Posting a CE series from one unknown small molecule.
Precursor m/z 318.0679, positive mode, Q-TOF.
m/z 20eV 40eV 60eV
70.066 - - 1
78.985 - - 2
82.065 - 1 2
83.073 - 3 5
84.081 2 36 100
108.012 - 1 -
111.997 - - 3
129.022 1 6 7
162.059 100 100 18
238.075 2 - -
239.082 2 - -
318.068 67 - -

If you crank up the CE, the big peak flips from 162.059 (C6H12NO2S+) to 84.081 (C5H10N+).
adduct: [M+H]+
formula: C12H16ClN3O3S
smiles: CS(=O)(=O)N1CCCCC1C(=O)Nc1ccc(Cl)cn1
